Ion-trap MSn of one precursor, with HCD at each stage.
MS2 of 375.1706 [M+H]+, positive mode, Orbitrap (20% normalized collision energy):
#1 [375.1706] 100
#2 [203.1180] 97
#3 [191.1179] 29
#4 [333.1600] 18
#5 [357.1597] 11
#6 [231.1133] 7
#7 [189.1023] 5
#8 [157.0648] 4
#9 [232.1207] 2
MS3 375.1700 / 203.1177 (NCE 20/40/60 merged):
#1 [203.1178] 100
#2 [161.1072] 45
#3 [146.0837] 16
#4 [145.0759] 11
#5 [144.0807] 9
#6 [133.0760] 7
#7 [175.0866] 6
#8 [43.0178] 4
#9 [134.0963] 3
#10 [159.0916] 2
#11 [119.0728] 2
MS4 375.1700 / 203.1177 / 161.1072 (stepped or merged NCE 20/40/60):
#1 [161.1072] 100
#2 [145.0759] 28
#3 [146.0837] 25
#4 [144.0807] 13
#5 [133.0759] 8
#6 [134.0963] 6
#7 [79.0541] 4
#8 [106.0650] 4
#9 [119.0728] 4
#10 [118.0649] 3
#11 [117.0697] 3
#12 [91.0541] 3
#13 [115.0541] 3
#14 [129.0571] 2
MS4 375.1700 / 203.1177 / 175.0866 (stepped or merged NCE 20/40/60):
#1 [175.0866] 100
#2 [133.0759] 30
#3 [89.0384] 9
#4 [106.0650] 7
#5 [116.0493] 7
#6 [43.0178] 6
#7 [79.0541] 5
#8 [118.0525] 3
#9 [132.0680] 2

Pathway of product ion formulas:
C23H23N2O3+, minus C11H8O2 gives C12H15N2O+, minus C2H2O gives C10H13N2+
C23H23N2O3+, minus C11H8O2 gives C12H15N2O+, minus C2H4 gives C10H11N2O+
formula	C23H22N2O3
smiles	CC(=O)N1CCCc2ccc(NC(=O)COc3ccc4ccccc4c3)cc21
